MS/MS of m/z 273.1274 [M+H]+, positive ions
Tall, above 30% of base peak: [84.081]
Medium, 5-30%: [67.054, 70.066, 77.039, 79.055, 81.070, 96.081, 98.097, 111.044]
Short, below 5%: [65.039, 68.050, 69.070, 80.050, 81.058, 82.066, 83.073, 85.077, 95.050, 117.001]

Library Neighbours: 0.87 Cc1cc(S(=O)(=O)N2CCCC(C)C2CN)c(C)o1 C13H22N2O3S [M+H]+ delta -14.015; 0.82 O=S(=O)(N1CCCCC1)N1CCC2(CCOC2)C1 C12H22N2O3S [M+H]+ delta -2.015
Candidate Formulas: C12H20N2O3S (+2.4 ppm), C7H15F3N6O2 (-2.7 ppm), C12H20F4S (-7.6 ppm), C14H21ClO3 (+8.1 ppm); 25 CHNOPSFCl formulas within 10 ppm
Formula: C12H20N2O3S
Precursor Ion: C12H21N2O3S+
Fragments: 98.097 C6H12N+; 84.081 C5H10N+; 79.055 C6H7+
Smiles: Cc1cc(S(=O)(=O)NCC2CCCCN2)c(C)o1
Instrument: Bruker timsTOF Pro 2
Collision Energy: 60 eV
Ccs: 164.6
